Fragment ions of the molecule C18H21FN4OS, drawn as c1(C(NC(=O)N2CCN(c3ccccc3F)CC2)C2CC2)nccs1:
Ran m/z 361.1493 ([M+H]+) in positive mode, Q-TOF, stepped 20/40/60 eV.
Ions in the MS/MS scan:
98.0073 3.8
123.0148 22.9
136.0226 23.5
138.0412 100.0
181.0440 26.0
181.1146 53.8
207.0939 2.7
361.1509 4.0
CCS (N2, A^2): 188.2
